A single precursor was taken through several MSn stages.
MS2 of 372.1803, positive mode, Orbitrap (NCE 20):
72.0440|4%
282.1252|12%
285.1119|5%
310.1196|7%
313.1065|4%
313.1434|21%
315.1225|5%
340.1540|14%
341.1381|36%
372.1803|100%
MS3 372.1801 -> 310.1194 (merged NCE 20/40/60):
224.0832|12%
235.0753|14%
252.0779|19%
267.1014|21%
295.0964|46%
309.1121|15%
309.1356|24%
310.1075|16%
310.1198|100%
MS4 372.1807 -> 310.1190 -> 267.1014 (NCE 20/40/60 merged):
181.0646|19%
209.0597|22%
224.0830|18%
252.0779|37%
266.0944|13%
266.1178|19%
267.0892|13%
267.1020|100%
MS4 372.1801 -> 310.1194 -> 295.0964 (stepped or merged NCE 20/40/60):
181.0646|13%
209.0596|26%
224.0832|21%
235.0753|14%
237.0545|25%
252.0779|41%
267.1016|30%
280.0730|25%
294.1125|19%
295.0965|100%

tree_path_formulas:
C21H26NO5+ -(C2H8NO)-> C19H18O4+ -(C2H3O)-> C17H15O3+
C21H26NO5+ -(C2H8NO)-> C19H18O4+ -(CH3)-> C18H15O4+
Q: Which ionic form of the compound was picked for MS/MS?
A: [M+H]+
Q: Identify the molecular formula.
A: C21H25NO5
Q: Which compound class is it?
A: Tropones
Q: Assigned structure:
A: CNC1CCc2cc(OC)c(OC)c(OC)c2-c2ccc(OC)c(=O)cc21
Q: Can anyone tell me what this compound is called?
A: Demecolcine
Q: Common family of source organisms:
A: Colchicaceae
